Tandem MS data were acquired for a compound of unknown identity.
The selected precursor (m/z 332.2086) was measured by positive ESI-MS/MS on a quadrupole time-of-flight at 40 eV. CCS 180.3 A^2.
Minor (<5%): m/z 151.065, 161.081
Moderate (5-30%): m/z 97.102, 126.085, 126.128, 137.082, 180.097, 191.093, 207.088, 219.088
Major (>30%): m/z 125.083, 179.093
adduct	[M+H]+
precursor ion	C17H26N5O2+
formula	C17H25N5O2
rdbe	8
groups	amide; lactam
smiles	CC1CCC(N2CC(C(=O)Nc3nncn3C3CC3)CC2=O)CC1
